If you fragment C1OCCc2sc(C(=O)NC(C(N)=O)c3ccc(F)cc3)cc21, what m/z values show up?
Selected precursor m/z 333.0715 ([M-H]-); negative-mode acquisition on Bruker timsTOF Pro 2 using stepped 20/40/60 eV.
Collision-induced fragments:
+++ (> 30 %) at m/z 109.0124, 139.0224, 290.0665, 333.0720.
++ (5–30 %) at m/z 122.0414, 150.0358.
+ (≤ 5 %) at m/z 193.0400.
